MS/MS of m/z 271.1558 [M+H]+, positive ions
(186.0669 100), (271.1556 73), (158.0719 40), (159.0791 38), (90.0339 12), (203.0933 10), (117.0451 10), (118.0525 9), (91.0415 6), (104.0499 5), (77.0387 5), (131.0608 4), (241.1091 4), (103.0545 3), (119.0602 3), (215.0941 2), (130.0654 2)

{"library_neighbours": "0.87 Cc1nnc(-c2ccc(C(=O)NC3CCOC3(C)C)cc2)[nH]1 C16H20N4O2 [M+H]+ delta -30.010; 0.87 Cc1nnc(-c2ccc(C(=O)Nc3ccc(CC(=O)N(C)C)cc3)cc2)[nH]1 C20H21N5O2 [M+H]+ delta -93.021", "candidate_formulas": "C7H20ClFN8 (+0.6 ppm), C15H18N4O (+1.7 ppm), C12H19FN4O2 (-2.5 ppm), C7H22N6O3S (+4.1 ppm); 16 CHNOPSFCl formulas within 10 ppm", "formula": "C15H18N4O", "name": "N-[(1S)-2,2-dimethylcyclopropyl]-4-(5-methyl-4H-1,2,4-triazol-3-yl)benzamide", "smiles": "Cc1nnc(-c2ccc(C(=O)NC3CC3(C)C)cc2)[nH]1", "instrument": "Bruker timsTOF Pro 2", "collision_energy": "20/40/60 eV combined", "ccs": "168.0"}
